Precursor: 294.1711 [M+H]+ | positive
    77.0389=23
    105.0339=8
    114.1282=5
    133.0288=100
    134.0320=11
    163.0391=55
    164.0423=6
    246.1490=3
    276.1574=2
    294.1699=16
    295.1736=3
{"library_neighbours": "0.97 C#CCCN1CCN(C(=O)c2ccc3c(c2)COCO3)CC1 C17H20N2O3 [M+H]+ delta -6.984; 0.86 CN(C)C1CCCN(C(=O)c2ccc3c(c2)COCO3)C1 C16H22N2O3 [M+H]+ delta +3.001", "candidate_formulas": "C13H24FNO5 (-0.1 ppm), C9H20F5N5 (-0.2 ppm), C9H23N7O2S (+1.5 ppm), C14H28FNS2 (-3.1 ppm), C16H23NO4 (+3.8 ppm); 15 CHNOPSFCl formulas within 10 ppm", "formula": "C16H23NO4", "fragments": "163.0391 C9H7O3+; 133.0288 C8H5O2+; 114.1282 C7H16N+; 105.0339 C7H5O+; 77.0389 C6H5+", "rdbe": "6", "smiles": "CCC(CC)(CO)CNC(=O)c1ccc2c(c1)COCO2", "instrument": "Bruker timsTOF Pro 2", "collision_energy": "stepped 20/40/60 eV", "ccs": "171.5"}
